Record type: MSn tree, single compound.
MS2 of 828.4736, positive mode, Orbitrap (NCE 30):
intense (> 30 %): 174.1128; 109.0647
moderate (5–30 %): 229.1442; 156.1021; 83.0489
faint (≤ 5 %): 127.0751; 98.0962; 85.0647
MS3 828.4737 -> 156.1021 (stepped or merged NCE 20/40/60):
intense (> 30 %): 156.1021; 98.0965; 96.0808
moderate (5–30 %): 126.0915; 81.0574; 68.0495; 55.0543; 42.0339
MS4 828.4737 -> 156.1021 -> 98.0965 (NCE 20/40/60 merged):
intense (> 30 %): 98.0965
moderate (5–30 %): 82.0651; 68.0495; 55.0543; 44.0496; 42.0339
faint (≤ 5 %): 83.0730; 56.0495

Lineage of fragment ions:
C42H70NO15+ -(C34H56O13)-> C8H14NO2+ -(C2H2O2)-> C6H12N+
Adduct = [M+H]+
Formula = C42H69NO15
Smiles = COC1C(OC(C)=O)CC(=O)OC(C)CC=CC=CC(O)C(C)CC(CC=O)C1OC1OC(C)C(OC2CC(C)(O)C(OC(=O)CC(C)C)C(C)O2)C(N(C)C)C1O
Name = josamycin
